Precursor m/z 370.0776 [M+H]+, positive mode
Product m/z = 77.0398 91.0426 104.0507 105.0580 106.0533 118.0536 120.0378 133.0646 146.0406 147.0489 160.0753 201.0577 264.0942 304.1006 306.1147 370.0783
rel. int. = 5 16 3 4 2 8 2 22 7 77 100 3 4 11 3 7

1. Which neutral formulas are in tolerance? C17H12FN5O2S (+2.0 ppm), C11H20ClF4N3S2 (-5.4 ppm), C13H16Cl2F3N5 (-8.6 ppm), C13H14F3NO8 (+8.6 ppm), C8H19F3N5O2PS2 (+9.0 ppm); 139 CHNOPSFCl formulas within 10 ppm
2. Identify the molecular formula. C17H12FN5O2S
3. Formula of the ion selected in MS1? C17H13FN5O2S+
4. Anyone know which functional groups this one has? sulfonamide, benzene ring, pyridine, aryl fluoride
5. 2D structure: O=S(=O)(Nc1ncn(-c2ccccc2)n1)c1cnc2ccc(F)cc2c1
6. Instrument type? Bruker timsTOF Pro 2
7. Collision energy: 40 eV
8. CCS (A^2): 188.7
